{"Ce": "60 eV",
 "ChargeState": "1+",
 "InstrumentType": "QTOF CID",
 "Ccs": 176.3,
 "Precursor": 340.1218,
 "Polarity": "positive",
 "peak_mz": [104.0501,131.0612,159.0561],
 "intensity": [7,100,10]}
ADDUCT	[M+H]+
FORMULA	C19H18ClN3O
PRECURSOR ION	C19H19ClN3O+
GROUPS	amide, benzene ring, pyridine, aryl chloride
SMILES	O=C(Cc1c[nH]c2ncccc12)NC1(c2ccc(Cl)cc2)CCC1
NAME	N-[1-(4-chlorophenyl)cyclobutyl]-2-{1H-pyrrolo[2,3-b]pyridin-3-yl}acetamide
